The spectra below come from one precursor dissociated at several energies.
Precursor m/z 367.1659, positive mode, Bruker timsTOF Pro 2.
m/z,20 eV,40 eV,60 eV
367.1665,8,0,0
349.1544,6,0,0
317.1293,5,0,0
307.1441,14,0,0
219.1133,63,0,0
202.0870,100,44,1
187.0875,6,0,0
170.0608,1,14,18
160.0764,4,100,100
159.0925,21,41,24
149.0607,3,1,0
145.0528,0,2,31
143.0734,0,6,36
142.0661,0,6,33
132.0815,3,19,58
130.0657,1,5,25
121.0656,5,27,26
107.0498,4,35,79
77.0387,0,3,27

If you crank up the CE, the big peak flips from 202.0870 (C12H12NO2+) to 160.0764 (C10H10NO+).
Q: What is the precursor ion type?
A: [M+H]+
Q: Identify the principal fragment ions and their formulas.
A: 307.1441 C19H19N2O2+, 219.1133 C12H15N2O2+, 202.0870 C12H12NO2+, 170.0608 C11H8NO+, 160.0764 C10H10NO+, 159.0925 C10H11N2+, 145.0528 C9H7NO+, 143.0734 C10H9N+
Q: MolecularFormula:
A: C21H22N2O4
Q: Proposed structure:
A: COC(=O)C(Cc1c[nH]c2ccccc12)NC(=O)CCc1ccccc1O
